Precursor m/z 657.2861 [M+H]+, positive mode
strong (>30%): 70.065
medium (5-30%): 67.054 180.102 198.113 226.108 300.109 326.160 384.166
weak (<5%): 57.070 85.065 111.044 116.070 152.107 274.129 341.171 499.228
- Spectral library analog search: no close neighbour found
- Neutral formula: C30H44N2O14
- Which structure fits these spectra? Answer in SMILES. O=C(OCOC(=O)C1CCCN1C(=O)CCCCC(=O)N1CCCC1C(=O)OCOC(=O)OC1CCOCC1)OC1CCOCC1
- What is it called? amyloid P-IN-1
- Instrument: Orbitrap ID-X
- Collision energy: NCE 20/30/60 merged
